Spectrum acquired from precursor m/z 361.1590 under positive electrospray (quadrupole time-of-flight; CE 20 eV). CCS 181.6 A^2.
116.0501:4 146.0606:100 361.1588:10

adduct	[M+H]+
neutral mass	360.1508
formula	C19H24N2O3S
rdbe	9
smiles	COc1cc(C#N)ccc1CN1C2CC3CCC2(CS1(=O)=O)C3(C)C
